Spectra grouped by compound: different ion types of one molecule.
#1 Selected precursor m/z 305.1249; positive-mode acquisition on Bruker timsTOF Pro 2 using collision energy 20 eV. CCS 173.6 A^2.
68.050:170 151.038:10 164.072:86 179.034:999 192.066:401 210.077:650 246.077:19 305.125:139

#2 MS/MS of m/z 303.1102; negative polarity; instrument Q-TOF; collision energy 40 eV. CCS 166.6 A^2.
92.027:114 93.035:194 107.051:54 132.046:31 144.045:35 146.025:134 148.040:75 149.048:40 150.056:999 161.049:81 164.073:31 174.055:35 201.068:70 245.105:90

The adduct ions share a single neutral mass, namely 304.1176 from 305.1249 as [M+H]+, 304.1175 from 303.1102 as [M-H]-.
Based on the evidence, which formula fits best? C14H16N4O4. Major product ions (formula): from the [M+H]+ precursor, 210.077 C10H12NO4+, 192.066 C10H10NO3+, 179.034 C9H7O4+, 164.072 C9H10NO2+. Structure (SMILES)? CN(Cc1cn(C)nn1)C(=O)c1cccc(OCC(=O)O)c1. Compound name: 2-(3-{methyl[(1-methyl-1H-1,2,3-triazol-4-yl)methyl]carbamoyl}phenoxy)acetic acid.
